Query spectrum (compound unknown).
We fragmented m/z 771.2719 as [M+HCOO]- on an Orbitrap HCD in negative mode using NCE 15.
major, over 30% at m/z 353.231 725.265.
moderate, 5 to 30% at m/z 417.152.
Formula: C34H46O17
Groups: phenol; alcohol; methoxy; glycoside; benzene ring
Smiles: COc1cc(C2OCC3C(c4cc(OC)c(OC5OC(CO)C(O)C(O)C5OC5OC(C)C(O)C(O)C5O)c(OC)c4)OCC23)cc(OC)c1O
